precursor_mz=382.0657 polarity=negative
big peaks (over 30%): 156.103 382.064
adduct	[M-H]-
formula	C17H22BrNO4
fragments	156.103 C8H14NO2-
smiles	COc1ccc(Br)cc1CC(=O)N1CCCC(CCC(=O)O)C1
instrument	Bruker timsTOF Pro 2
collision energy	20 eV
ccs	188.1
